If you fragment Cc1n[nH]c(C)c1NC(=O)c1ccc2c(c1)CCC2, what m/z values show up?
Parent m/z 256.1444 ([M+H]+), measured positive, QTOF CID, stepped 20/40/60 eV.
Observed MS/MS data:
big peaks [>30%]:
256.1456 [C15H18N3O+], 145.0656 [C10H9O+], 115.0547 [C9H7+], 117.0704 [C9H9+]
mid-size peaks [5-30%]:
91.0548 [C7H7+]
small peaks [<5%]:
110.0719 [C5H8N3+], 238.1345 [C15H16N3+], 95.0611 [C5H7N2+], 138.0667 [C6H8N3O+]
CCS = 172.3
